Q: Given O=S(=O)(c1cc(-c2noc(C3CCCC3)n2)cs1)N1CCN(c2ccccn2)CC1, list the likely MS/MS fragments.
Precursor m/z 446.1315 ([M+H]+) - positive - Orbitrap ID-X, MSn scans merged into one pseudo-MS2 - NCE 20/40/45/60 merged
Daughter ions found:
51.0229/28;69.0696/6;78.0337/33;94.0522/3;95.0601/100;96.0443/28;107.0601/11;108.0679/4;119.0602/7;120.0680/2;121.0758/9;133.0757/3;162.1025/7;446.1309/78.
